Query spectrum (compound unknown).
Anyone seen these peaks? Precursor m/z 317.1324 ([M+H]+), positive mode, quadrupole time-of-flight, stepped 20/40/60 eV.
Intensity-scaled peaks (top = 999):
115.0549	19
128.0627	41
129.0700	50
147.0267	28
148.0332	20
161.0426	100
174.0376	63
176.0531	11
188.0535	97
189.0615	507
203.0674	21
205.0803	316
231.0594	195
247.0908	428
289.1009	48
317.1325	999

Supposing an [M+H]+ ion, M works out to 317.1324 - 1.0073 = 316.1251 Da.
Mass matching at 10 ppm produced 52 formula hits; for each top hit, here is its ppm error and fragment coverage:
C8H22FN6O2PS +1.5 ppm, 100%
C11H19F3N2O5 +1.6 ppm, 93%
C17H20N2O2S +1.8 ppm, 98%
C12H21ClN6S +4.5 ppm, 90%
C10H17FN8OS +6.7 ppm, 98%
Tied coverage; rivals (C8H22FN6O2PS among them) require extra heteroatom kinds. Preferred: C17H20N2O2S, +1.8 ppm, RDBE 9.
Sub-formulas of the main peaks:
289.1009 C15H17N2O2S+, loss of ethylene (C2H4)
247.0908 C13H15N2OS+, loss of C4H6O
231.0594 C12H11N2OS+, loss of C5H10O
205.0803 C11H13N2S+, loss of C6H8O2
189.0615 C11H11NS+, loss of C6H10NO2
188.0535 C11H10NS+, loss of C6H11NO2
174.0376 C10H8NS+, loss of C7H13NO2
Annotated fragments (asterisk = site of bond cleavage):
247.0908 *CC(=O)NCc1ccc(-c2scnc2C)cc1
231.0594 *C(=O)NCc1ccc(-c2scnc2C)cc1
205.0803 *NCc1ccc(-c2scnc2C)cc1
189.0615 *Cc1ccc(-c2scnc2C)cc1
Match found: C17H20N2O2S / Cc1ncsc1-c1ccc(CNC(=O)CC2(O)CCC2)cc1
